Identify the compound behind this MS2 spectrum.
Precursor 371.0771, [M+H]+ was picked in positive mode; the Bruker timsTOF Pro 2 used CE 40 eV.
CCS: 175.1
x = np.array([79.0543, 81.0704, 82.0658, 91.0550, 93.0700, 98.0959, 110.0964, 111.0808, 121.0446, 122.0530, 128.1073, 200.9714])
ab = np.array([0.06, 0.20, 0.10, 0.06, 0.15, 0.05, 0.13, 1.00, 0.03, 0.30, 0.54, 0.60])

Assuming [M+H]+, what neutral mass results? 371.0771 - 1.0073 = 370.0698 Da.
Elemental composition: C16H20BrFN2O2, +1.6 ppm, RDBE 7.
Product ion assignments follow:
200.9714 C8H7BrF+, loss of C8H14N2O2
128.1073 C7H14NO+, loss of C9H7BrFNO
122.0530 C8H7F+, loss of C8H14BrN2O2
111.0808 C7H11O+, loss of C9H10BrFN2O
110.0964 C7H12N+, loss of C9H9BrFNO2
93.0700 C7H9+, loss of C9H12BrFN2O2
82.0658 C5H8N+, loss of C11H13BrFNO2
81.0704 C6H9+, loss of C10H12BrFN2O2
79.0543 C6H7+, loss of C10H14BrFN2O2
Portions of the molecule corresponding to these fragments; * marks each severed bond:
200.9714 *C(C)c1ccc(Br)cc1F
128.1073 *NC1CC12CCOCC2
122.0530 *c1ccc(C(*)C)c(F)c1
111.0808 *C1CC12CCOCC2
Output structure CC(NC(=O)NC1CC12CCOCC2)c1ccc(Br)cc1F, formula C16H20BrFN2O2.
